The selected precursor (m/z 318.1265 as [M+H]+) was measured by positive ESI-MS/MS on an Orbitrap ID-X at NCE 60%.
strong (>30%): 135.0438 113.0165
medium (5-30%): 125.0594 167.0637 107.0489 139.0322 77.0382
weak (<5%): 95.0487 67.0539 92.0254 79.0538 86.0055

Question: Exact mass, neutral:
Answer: 317.1198
Question: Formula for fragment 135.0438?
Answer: C8H7O2+
Question: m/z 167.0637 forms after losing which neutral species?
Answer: C8H9NO2
Question: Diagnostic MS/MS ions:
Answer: 135.0438 = methylenedioxybenzyl or methoxybenzoyl, 77.0382 = phenyl
Question: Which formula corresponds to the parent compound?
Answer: C16H19N3O2S
Question: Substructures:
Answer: amide, methoxy, aniline nitrogen, benzene ring, pyrrolidine, thiazole
Question: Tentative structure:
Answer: COc1cccc(C(=O)NCC2CCCN2c2nccs2)c1
